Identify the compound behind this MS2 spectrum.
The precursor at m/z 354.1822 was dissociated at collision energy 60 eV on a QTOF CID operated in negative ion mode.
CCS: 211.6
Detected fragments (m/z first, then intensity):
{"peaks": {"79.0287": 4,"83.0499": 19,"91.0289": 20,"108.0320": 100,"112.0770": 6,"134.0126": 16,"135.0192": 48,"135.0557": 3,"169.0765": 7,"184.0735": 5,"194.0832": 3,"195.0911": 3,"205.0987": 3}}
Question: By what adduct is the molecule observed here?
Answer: [M-H]-
Question: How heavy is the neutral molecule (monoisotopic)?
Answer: 355.1896
Question: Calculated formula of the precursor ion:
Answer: C20H24N3O3-
Question: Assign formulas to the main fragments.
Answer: 169.0765 C11H9N2-; 135.0192 C6H3N2O2-; 134.0126 C6H2N2O2-; 112.0770 C6H10NO-; 108.0320 C5H4N2O-; 91.0289 C5H3N2-; 83.0499 C5H7O-; 79.0287 C4H3N2-
Question: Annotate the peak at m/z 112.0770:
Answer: C6H10NO-
Question: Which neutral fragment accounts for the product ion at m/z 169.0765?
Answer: C9H15NO3
Question: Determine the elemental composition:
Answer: C20H25N3O3
Question: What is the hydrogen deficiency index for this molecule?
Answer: 10
Question: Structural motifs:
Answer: alcohol; urea; benzene ring; pyridine; piperidine
Question: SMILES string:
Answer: Cc1ccc(Oc2ccc(NC(=O)N3CCC(O)C(C)C3)cn2)cc1C
